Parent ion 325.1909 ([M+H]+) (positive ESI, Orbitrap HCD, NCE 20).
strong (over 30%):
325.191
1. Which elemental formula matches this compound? C20H24N2O2
